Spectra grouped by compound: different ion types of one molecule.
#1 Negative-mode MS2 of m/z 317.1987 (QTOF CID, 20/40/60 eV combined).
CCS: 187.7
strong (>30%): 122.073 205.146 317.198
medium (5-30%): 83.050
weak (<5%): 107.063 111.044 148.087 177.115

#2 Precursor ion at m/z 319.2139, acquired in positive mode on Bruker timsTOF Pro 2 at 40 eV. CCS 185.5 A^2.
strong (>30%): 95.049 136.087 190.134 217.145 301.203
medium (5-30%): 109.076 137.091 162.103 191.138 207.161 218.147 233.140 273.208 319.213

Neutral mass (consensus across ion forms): 318.2060 from 317.1987 as [M-H]-; 318.2066 from 319.2139 as [M+H]+
{"formula": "C17H26N4O2", "fragments": "from the [M+H]+ precursor, 301.203 C17H25N4O+, 217.145 C12H17N4+, 190.134 C11H16N3+, 136.087 C7H10N3+, 95.049 C6H7O+", "smiles": "Cc1cc(N2CCC(NC(=O)C(C)(O)C3CC3)CC2)nc(C)n1"}
